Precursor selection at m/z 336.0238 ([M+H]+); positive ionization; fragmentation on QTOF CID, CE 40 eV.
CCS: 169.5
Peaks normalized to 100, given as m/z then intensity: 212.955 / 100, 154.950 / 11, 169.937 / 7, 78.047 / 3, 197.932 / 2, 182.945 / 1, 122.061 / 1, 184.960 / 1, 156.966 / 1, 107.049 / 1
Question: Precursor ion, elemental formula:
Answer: C15H15BrNO3+
Question: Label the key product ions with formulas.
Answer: 212.955 C8H6BrO2+; 169.937 C6H3BrO+; 154.950 C6H4Br+; 78.047 C6H6+
Question: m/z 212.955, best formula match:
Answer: C8H6BrO2+
Question: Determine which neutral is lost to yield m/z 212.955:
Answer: C7H9NO
Question: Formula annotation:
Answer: C15H14BrNO3
Question: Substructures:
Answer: amide, phenol, methoxy, benzene ring, aryl bromide
Question: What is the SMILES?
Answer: COc1cc(Br)ccc1C(=O)Nc1ccc(O)cc1C
Question: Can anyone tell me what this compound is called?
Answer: 4-bromo-N-(4-hydroxy-2-methylphenyl)-2-methoxybenzamide
